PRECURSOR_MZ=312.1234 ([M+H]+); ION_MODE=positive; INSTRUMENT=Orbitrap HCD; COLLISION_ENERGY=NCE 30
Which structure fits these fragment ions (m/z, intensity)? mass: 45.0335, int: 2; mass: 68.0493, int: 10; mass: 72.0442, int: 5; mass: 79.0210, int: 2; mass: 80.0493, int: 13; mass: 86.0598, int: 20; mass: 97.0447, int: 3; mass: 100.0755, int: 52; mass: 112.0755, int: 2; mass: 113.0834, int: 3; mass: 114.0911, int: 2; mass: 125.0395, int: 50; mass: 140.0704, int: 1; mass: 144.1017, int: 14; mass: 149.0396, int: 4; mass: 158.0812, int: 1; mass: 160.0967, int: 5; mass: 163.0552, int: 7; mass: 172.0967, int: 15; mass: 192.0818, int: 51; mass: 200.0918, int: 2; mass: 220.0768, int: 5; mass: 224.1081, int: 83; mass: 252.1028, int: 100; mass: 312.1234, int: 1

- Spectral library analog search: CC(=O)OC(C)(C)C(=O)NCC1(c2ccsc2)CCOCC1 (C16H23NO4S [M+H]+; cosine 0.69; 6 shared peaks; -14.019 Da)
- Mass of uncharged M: 311.1169
- Possible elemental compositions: C10H18F5NO4 (+1.7 ppm), C15H18FNO5 (-2.5 ppm), C12H18N5O3P (+4.5 ppm); 18 CHNOPSFCl formulas within 5 ppm
- Which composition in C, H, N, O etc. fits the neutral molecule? C15H18FNO5
- Give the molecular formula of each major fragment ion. 252.1028 C13H15FNO3+; 224.1081 C12H15FNO2+; 192.0818 C11H11FNO+; 125.0395 C7H6FO+; 100.0755 C5H10NO+
- Tentative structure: COC(=O)C1CC(OC)CN1C(=O)COc1ccc(F)cc1
